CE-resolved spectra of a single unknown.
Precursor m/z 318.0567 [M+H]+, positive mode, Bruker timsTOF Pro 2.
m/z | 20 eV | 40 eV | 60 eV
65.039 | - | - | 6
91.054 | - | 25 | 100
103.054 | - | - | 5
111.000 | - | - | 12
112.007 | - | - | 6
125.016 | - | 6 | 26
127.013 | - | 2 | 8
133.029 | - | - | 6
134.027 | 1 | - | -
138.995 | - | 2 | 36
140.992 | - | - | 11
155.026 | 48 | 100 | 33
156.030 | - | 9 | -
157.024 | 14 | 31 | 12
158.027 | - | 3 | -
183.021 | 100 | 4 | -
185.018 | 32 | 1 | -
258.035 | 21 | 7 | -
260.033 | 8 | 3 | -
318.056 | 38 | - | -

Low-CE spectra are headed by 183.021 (C9H8ClO2+); high-CE spectra are headed by 91.054 (C7H7+).
{"fragments": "258.035 C11H13ClNO2S+; 183.021 C9H8ClO2+; 155.026 C8H8ClO+; 138.995 C7H4ClO+; 125.016 C7H6Cl+; 111.000 C6H4Cl+; 91.054 C7H7+", "formula": "C13H16ClNO4S", "smiles": "COC(=O)C(c1cccc(Cl)c1)N1CCS(=O)(=O)CC1"}
